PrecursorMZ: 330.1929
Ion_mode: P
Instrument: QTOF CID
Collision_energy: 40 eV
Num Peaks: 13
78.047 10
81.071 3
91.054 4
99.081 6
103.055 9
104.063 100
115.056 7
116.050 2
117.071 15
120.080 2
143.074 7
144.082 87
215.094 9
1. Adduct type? [M+H]+
2. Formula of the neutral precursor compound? C17H23N5O2
3. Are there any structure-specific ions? 91.054 = benzyl/tropylium
4. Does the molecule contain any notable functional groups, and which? urea; benzene ring
5. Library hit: 3-[1-(oxolan-3-yl)ethyl]-1-{1-[4-(1H-1,2,3-triazol-1-yl)phenyl]ethyl}urea
6. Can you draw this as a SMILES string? CC(NC(=O)NC(C)C1CCOC1)c1ccc(-n2ccnn2)cc1
